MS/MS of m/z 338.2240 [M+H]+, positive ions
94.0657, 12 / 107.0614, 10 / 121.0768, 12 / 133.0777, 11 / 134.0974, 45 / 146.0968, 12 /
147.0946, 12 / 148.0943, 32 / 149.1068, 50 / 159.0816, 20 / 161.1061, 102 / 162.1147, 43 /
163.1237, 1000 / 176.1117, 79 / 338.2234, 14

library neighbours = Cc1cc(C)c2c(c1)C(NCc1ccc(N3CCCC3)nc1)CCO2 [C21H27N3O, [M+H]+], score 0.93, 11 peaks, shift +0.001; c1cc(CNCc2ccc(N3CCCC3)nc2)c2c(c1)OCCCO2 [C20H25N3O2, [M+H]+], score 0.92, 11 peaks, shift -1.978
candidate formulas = C20H32ClNO (-1.5 ppm), C21H27N3O (+3.9 ppm), C11H25F2N9O (+5.1 ppm), C16H27F4N3 (+7.7 ppm), C14H24FN9 (+8.5 ppm); 16 CHNOPSFCl formulas within 10 ppm
formula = C21H27N3O
precursor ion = C21H28N3O+
fragments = 163.1237 C10H15N2+, 161.1061 C10H13N2+, 149.1068 C9H13N2+
smiles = Cc1ccc2c(c1)C(NCc1ccc(N3CCCC3)nc1)CCCO2
name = 7-methyl-N-{[6-(pyrrolidin-1-yl)pyridin-3-yl]methyl}-2,3,4,5-tetrahydro-1-benzoxepin-5-amine
instrument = Bruker timsTOF Pro 2
collision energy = 40 eV
